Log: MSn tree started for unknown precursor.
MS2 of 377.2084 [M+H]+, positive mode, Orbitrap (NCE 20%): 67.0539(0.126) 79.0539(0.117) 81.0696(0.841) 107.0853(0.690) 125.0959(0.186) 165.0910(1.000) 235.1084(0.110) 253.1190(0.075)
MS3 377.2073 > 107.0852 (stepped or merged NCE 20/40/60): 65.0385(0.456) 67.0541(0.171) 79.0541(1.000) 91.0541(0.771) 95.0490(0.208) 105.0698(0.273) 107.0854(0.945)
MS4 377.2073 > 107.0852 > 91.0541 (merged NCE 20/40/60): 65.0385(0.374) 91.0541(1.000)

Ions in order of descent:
C20H29N2O5+ -(C12H18N2O5)-> C8H11+ -(CH4)-> C7H7+
{"formula": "C20H28N2O5", "smiles": "COc1ccc(CCNC(=O)C(=O)NC2CC3(COC(C)C3)C2)cc1OC"}
